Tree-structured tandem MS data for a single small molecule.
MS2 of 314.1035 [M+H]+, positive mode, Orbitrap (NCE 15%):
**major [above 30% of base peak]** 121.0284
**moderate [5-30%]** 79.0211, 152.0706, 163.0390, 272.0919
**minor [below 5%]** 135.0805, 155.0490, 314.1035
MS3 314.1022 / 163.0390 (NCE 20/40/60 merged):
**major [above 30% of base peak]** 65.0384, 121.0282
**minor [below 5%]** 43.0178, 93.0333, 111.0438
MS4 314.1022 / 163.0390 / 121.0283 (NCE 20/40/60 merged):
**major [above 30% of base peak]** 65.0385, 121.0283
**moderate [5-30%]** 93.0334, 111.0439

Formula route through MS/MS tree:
C17H16NO5+, minus C8H9NO2 gives C9H7O3+, minus C2H2O gives C7H5O2+
Q: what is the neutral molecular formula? C17H15NO5
Annotated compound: Benorilate
Output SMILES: CC(=O)Nc1ccc(OC(=O)c2ccccc2OC(C)=O)cc1
